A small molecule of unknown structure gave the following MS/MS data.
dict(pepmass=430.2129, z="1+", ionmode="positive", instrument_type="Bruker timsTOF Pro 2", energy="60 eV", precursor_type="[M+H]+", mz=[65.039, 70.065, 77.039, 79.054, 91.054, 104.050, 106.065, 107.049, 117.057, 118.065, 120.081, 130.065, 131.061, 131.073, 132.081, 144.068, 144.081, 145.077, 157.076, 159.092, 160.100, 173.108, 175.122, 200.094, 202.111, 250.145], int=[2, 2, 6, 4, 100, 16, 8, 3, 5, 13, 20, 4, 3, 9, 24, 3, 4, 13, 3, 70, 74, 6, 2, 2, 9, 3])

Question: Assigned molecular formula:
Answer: C26H27N3O3
Question: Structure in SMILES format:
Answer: O=C(NCc1ccccc1)c1cccc(OCC(=O)N2CCN(c3ccccc3)CC2)c1
